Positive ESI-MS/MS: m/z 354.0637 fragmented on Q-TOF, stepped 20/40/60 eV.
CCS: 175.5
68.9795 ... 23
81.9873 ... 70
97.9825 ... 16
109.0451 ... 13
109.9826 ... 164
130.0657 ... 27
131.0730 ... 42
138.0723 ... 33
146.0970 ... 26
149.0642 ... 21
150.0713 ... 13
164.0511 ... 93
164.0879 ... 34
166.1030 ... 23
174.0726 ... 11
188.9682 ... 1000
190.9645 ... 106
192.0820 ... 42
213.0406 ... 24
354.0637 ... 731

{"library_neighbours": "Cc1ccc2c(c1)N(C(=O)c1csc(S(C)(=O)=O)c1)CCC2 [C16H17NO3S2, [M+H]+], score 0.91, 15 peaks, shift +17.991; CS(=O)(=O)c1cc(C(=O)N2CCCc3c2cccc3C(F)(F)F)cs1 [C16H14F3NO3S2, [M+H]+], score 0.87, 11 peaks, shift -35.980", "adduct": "[M+H]+", "neutral_mass": "353.0556", "formula": "C16H16FNO3S2", "rdbe": "9", "smiles": "c1cc(F)c2c(c1C)CCCN2C(=O)c1csc(S(C)(=O)=O)c1"}
